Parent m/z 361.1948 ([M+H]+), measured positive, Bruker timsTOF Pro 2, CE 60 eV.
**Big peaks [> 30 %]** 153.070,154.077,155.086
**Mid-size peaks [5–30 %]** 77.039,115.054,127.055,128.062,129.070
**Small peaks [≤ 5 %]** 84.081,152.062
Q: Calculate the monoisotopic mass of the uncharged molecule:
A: 360.1871
Q: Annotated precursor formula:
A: C20H29N2O2S+
Q: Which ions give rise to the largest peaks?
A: 155.086 C12H11+, 154.077 C12H10+, 153.070 C12H9+
Q: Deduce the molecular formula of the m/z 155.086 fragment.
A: C12H11+
Q: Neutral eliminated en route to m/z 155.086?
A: C8H18N2O2S
Q: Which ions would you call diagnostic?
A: 77.039 = phenyl
Q: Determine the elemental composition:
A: C20H28N2O2S
Q: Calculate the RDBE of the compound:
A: 8
Q: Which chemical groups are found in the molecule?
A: tertiary amine, sulfonamide, benzene ring, piperidine
Q: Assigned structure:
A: CCCS(=O)(=O)NC1CCN(C(C)c2ccc3ccccc3c2)CC1
Q: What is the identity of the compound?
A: N-{1-[1-(naphthalen-2-yl)ethyl]piperidin-4-yl}propane-1-sulfonamide
